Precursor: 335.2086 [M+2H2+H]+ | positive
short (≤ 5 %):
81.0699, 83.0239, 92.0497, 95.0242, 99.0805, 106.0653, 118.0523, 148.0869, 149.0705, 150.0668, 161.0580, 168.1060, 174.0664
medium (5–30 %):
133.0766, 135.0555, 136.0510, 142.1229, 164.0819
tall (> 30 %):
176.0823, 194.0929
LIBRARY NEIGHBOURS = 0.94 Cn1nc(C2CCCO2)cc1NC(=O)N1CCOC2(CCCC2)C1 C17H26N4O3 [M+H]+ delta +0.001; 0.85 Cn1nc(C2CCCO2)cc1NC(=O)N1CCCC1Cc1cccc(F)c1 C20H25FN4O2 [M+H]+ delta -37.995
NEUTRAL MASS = 330.1692
CANDIDATE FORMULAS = C16H30Cl2F2 (+2.3 ppm), C17H22N4O3 (+2.5 ppm), C12H28FN2O5P (-5.9 ppm); 39 CHNOPSFCl formulas within 10 ppm
FORMULA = C17H22N4O3
FRAGMENTS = 194.0929 C9H12N3O2+; 176.0823 C9H10N3O+; 164.0819 C8H10N3O+; 135.0555 C7H7N2O+; 133.0766 C8H9N2+
GROUPS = amide; pyridine; pyrazole
NAME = (2R,3R)-N-[(1,6-dimethyl-2-oxo-1,2-dihydropyridin-3-yl)methyl]-2-(1H-pyrazol-4-yl)oxane-3-carboxamide
SMILES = Cc1ccc(CNC(=O)C2CCCOC2c2cn[nH]c2)c(=O)n1C
INSTRUMENT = Bruker timsTOF Pro 2
COLLISION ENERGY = 40 eV
CCS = 188.6
